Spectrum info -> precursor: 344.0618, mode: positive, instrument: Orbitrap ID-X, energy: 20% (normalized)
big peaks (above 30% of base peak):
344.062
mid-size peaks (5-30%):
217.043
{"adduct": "[M+H]+", "formula": "C17H14ClN3OS", "fragments": "217.043 C11H9N2OS+", "smiles": "O=C(NCc1ccnc(-c2cccs2)c1)Nc1ccccc1Cl"}
